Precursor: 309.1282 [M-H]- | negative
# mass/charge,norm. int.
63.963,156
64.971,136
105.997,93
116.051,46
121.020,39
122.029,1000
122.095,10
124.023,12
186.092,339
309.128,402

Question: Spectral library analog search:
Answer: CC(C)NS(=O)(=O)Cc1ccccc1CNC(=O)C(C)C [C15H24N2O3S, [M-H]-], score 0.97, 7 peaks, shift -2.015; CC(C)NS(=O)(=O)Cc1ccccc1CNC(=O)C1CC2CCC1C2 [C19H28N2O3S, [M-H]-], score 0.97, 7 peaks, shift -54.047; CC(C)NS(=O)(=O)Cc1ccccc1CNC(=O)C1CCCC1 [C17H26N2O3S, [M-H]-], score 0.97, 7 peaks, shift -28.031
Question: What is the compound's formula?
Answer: C15H22N2O3S
Question: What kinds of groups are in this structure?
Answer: amide, sulfonamide, benzene ring
Question: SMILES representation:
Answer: CC(C)NS(=O)(=O)Cc1ccccc1CNC(=O)C1CC1
Question: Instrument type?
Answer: Bruker timsTOF Pro 2
Question: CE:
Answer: stepped 20/40/60 eV
Question: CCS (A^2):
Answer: 170.5
